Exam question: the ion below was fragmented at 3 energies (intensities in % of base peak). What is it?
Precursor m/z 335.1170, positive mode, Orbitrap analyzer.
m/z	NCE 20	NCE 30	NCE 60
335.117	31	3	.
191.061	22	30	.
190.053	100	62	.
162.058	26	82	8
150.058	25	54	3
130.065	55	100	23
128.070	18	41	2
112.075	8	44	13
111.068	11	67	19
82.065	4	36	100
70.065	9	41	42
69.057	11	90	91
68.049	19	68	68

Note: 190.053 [C7H12NO3S+] is the top peak at low CE, replaced by 82.065 [C5H8N+] once the energy is high.
{"adduct": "[M+H]+", "fragments": "190.053 C7H12NO3S+; 162.058 C6H12NO2S+; 150.058 C5H12NO2S+; 112.075 C6H10NO+; 82.065 C5H8N+; 70.065 C4H8N+; 69.057 C4H7N+; 68.049 C4H6N+", "formula": "C15H18N4O3S", "smiles": "CS(=O)(=O)C1CCN(C(=O)Cn2cc(-c3ccccc3)nn2)C1", "name": "1-(3-methanesulfonylpyrrolidin-1-yl)-2-(4-phenyl-1H-1,2,3-triazol-1-yl)ethan-1-one"}
